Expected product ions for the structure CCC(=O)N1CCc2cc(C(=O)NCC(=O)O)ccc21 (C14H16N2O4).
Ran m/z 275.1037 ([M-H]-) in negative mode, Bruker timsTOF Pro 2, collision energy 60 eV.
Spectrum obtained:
{"peak_list": [[119.0517,15,"C8H7O-"],[141.0475,13,"C9H5N2-"],[143.0619,19,"C9H7N2-"],[146.0607,45],[171.0564,100],[173.0684,24],[173.0709,19],[175.0887,10,"C10H11N2O-"]]}
Ion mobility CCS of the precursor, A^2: 177.4
